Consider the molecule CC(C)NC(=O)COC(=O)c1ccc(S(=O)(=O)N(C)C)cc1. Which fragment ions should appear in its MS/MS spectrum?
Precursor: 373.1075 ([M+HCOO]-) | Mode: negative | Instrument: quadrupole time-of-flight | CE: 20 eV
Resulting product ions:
137.0811 13
228.0334 100 = C9H10NO4S-
228.0392 21
305.1062 3
327.0986 5 = C14H19N2O5S-
